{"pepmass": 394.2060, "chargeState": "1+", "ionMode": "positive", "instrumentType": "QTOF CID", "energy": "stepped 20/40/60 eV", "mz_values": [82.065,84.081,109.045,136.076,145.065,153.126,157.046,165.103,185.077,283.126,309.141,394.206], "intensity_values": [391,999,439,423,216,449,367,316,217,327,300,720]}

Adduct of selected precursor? [M+H]+
From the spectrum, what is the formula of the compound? C19H25F2N5O2
Report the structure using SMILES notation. CCC(NC(=O)c1nnn(C2CCNCC2)c1C)c1ccccc1OC(F)F
